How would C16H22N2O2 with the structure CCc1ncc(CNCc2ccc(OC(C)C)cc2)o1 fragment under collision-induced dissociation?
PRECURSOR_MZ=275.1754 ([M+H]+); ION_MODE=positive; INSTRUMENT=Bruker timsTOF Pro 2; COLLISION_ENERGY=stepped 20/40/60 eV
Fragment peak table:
s above 30% of base peak: 107.050
m 5-30%: 77.040 / 98.061 / 149.097 / 275.177
w below 5%: 83.037 / 110.060 / 127.088
CCS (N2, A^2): 164.8
